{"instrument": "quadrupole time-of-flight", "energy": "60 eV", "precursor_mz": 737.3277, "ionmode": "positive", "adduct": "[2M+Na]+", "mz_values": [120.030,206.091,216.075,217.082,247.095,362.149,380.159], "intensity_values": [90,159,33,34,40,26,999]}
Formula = C19H23N3O4
Fragments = 380.159 C19H23N3NaO4+, 216.075 C9H11N3NaO2+, 206.091 C8H13N3NaO2+
Smiles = COC1CC(c2nnc(C)o2)N(C(=O)COc2ccc3c(c2)CCC3)C1
